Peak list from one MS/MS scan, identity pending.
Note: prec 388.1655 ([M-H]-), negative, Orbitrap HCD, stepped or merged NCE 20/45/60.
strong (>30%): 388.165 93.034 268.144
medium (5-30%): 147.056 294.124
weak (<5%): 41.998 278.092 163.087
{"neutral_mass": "389.1739", "precursor_ion": "C23H22N3O3-", "fragments": "294.124 C17H16N3O2-, 268.144 C16H18N3O-, 147.056 C8H7N2O-, 93.034 C6H5O-", "diagnostic_ions": "41.998 = cyanate", "formula": "C23H23N3O3", "smiles": "Cc1ccc(NC(=O)c2cccc(N(C)C)c2)cc1NC(=O)c1ccc(O)cc1"}
